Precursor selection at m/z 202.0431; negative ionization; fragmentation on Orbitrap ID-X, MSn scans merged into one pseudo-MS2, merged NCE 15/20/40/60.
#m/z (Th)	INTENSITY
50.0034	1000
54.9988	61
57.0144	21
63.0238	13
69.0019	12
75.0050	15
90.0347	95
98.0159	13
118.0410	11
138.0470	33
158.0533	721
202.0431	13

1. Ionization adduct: [M-H]-
2. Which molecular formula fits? C7H7F2N3O2
3. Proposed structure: O=C(O)c1nnn(C2CC2)c1C(F)F
